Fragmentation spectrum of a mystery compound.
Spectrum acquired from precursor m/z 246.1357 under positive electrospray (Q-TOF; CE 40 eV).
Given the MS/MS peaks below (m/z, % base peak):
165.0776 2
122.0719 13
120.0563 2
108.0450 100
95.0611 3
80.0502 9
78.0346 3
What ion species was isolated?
[M+H]+
exact_mass_neutral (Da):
245.1277
State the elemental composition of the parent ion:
C12H16N5O+
Formula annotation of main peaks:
122.0719 C6H8N3+, 108.0450 C6H6NO+, 80.0502 C5H6N+
Peak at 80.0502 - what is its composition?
C5H6N+
Anyone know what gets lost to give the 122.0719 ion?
C6H8N2O
So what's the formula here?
C12H15N5O
Total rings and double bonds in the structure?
8
Groups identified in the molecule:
amide, pyrrolidine
Proposed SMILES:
Cn1cccc1C(=O)N1CCCC1c1ncn[nH]1
